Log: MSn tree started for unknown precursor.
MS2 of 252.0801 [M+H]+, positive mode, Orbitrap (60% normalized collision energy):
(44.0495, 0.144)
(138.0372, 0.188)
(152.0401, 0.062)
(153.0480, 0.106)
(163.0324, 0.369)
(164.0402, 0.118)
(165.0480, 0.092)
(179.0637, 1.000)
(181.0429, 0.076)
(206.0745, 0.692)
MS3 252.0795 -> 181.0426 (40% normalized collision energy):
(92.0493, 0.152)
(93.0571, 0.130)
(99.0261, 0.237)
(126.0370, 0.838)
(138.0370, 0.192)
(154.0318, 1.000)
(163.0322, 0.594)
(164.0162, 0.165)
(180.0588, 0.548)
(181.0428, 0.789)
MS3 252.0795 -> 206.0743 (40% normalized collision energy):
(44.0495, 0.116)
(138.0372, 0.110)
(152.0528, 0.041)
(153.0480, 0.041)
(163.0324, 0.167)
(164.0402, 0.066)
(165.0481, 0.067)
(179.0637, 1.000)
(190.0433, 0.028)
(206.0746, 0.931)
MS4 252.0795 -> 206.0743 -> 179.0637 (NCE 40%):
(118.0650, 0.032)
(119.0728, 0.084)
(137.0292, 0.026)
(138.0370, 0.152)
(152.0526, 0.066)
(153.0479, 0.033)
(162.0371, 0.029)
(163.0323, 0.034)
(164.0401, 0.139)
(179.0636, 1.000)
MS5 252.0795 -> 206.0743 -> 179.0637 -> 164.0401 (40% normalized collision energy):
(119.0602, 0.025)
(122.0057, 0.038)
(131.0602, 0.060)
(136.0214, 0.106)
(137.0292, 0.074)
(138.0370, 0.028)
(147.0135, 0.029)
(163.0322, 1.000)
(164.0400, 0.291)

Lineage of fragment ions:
C11H14N3O2S+ -(CH2O2)-> C10H12N3S+ -(CHN)-> C9H11N2S+ -(CH3)-> C8H8N2S+
FORMULA	C11H13N3O2S
SMILES	Cc1sc2ncnc(NC(C)C(=O)O)c2c1C
